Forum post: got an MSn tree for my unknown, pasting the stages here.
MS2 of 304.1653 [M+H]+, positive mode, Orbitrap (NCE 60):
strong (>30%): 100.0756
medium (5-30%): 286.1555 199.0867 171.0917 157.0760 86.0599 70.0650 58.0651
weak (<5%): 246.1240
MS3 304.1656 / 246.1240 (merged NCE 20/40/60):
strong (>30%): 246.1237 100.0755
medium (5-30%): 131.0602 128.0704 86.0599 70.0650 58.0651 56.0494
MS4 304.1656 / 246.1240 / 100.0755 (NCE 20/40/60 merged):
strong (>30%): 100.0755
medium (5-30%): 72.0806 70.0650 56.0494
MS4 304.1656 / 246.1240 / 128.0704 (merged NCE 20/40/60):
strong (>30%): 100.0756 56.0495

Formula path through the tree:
C16H22N3O3+, minus C3H6O gives C13H16N3O2+, minus C8H6N2O gives C5H10NO+
C16H22N3O3+, minus C3H6O gives C13H16N3O2+, minus C7H6N2 gives C6H10NO2+
1. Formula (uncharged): C16H21N3O3
2. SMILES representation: CCC(O)c1nc2ccccc2n1CC(=O)N1CCOCC1
